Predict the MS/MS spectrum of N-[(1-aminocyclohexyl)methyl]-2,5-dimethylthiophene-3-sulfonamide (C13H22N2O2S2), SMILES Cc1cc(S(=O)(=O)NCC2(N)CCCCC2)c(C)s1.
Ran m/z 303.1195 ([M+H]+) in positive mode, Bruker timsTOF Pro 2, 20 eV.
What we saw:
dominant	95.086; 174.989; 204.015; 286.094; 303.121
intermediate	110.097; 111.104; 158.994; 176.986; 192.015; 222.132
Collision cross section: 172.3
